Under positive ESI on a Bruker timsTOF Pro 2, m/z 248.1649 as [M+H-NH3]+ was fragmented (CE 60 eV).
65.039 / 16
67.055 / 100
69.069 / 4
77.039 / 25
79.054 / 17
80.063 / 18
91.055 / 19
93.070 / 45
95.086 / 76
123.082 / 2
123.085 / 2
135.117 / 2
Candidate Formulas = C15H24N2O2 (+1.5 ppm), C12H25FN2O3 (-2.8 ppm), C10H25ClN6 (+4.7 ppm), C13H29O3P (-4.8 ppm); 7 CHNOPSFCl formulas within 10 ppm
Formula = C15H24N2O2
Precursor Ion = C15H22NO2+
Smiles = NC(=O)CN(C(=O)C1=CCCCCC1)C1CCCC1
